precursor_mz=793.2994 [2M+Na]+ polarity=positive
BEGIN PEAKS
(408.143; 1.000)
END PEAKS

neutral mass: 385.1539
formula: C22H19N5O2
fragments: 408.143 C22H19N5NaO2+
instrument: Bruker timsTOF Pro 2
collision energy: 20 eV
ccs: 283.4
